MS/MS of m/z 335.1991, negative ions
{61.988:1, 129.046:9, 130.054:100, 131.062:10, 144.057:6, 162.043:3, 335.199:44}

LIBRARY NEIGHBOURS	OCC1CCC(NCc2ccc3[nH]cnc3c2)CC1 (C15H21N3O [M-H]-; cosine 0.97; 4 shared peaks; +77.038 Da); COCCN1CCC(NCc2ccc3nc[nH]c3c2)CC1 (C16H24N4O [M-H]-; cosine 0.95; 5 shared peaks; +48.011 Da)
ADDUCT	[M-H]-
NEUTRAL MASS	336.2062
FORMULA	C19H24N6
SMILES	c1(CC)cc(N2CCC(NCc3ccc4nc[nH]c4c3)CC2)ncn1
INSTRUMENT	Orbitrap ID-X, MSn scans merged into one pseudo-MS2
COLLISION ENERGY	merged NCE 20/40/60
